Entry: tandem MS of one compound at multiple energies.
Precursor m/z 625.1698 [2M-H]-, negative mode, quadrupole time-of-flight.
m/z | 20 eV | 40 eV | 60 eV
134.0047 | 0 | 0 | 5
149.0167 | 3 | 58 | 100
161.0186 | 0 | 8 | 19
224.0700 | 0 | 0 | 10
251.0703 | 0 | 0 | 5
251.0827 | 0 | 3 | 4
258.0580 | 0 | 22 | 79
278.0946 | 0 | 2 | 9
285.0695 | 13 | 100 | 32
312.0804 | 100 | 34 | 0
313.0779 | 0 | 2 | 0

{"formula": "C16H15N3O2S", "smiles": "Cc1ccc(C(=O)N2CCc3c(sc(N)c3C#N)C2)cc1O"}
